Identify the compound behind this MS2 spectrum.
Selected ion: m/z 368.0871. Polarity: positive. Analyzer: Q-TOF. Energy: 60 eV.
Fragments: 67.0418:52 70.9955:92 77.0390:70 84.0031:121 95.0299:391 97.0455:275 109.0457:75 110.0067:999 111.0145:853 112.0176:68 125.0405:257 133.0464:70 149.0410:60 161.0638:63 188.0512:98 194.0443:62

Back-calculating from [M+H]+, 368.0871 - 1.0073 yields a neutral mass of 367.0798 Da.
Mass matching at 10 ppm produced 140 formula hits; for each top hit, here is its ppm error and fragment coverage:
C12H14FN9S2 +0.2 ppm, 100%
C16H15F2N3O3S -1.1 ppm, 100%
C10H16F2N7O2PS +1.7 ppm, 100%
C19H14FN3O2S +2.0 ppm, 100%
C11H15F6N3O2S +2.5 ppm, 100%
C19H14FN3O2S and C12H14FN9S2 tie on the fragments. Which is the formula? C19H14FN3O2S (+2.0 ppm, RDBE 14).
Proposed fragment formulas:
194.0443 C10H9FNS+, loss of C9H6N2O2
125.0405 C7H6FO+, loss of C12H9N3OS
109.0457 C7H6F+, loss of C12H9N3O2S; fluorobenzyl
97.0455 C6H6F+, loss of C13H9N3O2S
95.0299 C6H4F+, loss of C13H11N3O2S
77.0390 C6H5+, loss of C13H10FN3O2S; phenyl
Fragment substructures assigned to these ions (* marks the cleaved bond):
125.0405 *COc1ccc(F)cc1
97.0455 *c1ccc(F)cc1
95.0299 *c1ccc(F)cc1
77.0390 *c1ccc(*)cc1
The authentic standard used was 3-({2-[(4-fluorophenoxy)methyl]-1,3-thiazol-4-yl}methyl)-3,4-dihydroquinazolin-4-one, C19H14FN3O2S, SMILES c1ccc2c(=O)n(Cc3csc(COc4ccc(F)cc4)n3)cnc2c1.
